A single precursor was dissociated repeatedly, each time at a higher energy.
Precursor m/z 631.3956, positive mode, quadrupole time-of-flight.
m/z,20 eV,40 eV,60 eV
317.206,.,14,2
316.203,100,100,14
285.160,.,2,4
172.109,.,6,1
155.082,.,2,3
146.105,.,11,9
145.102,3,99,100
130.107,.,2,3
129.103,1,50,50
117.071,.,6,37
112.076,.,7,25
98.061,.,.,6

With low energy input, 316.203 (C18H26N3O2+) is the prominent product ion; with high energy input, 145.102 (C11H13+) is.
Ion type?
[2M+H]+
Interpreted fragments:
316.203 C18H26N3O2+, 145.102 C11H13+, 129.103 C6H13N2O+, 117.071 C9H9+, 112.076 C6H10NO+
What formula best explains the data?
C18H25N3O2
Tentative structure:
CN1CC(NC(=O)NCc2ccc(C3CCC3)cc2)CCC1=O
